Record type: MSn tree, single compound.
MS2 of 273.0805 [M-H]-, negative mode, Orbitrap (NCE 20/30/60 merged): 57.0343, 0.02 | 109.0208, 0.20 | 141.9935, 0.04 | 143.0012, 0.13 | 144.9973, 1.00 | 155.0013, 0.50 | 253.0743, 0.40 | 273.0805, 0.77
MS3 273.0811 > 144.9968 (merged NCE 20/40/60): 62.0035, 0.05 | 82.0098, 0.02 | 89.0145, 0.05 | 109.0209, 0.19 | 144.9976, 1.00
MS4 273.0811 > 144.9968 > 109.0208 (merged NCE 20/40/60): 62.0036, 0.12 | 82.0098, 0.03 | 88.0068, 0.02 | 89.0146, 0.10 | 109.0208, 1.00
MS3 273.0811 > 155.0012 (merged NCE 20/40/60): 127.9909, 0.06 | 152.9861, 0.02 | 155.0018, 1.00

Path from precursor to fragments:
C12H15ClFN2O2- -(C7H12O2)-> C5H3ClFN2- -(ClH)-> C5H2FN2-
FORMULA	C12H16ClFN2O2
SMILES	OC1(CCNc2c(F)cncc2Cl)CCOCC1
